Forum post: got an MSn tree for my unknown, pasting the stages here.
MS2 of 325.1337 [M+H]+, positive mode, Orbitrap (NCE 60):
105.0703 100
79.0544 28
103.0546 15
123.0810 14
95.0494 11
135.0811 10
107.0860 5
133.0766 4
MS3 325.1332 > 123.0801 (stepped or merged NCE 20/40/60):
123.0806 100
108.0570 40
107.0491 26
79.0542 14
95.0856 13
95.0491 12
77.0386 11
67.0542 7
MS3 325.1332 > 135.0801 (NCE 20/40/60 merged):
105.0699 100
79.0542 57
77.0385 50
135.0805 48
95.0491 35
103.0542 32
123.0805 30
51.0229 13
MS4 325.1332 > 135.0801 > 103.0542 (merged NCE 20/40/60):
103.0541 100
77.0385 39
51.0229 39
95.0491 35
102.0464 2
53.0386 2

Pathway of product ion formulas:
C14H21N4O3S+ -(C6H10N4O2S)-> C8H11O+
C14H21N4O3S+ -(C5H10N4O2S)-> C9H11O+ -(CH4O)-> C8H7+
Formula	C14H20N4O3S
Smiles	COc1ccc(C)cc1Cn1nnc(C(C)(C)S(C)(=O)=O)n1
